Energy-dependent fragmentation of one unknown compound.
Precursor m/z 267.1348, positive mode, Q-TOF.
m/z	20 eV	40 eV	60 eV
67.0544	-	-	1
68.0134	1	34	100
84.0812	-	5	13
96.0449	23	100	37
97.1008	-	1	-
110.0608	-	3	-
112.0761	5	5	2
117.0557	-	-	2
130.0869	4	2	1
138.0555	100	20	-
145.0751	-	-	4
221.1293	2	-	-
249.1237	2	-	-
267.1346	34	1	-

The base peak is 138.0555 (C7H8NO2+) when the collision energy is low and 68.0134 (C3H2NO+) when it is high.
Adduct: [M+H]+
Fragments: 138.0555 C7H8NO2+; 96.0449 C5H6NO+; 84.0812 C5H10N+; 68.0134 C3H2NO+
Formula: C13H18N2O4
Smiles: CCc1noc(C)c1C(=O)N1CCC(C(=O)O)CC1
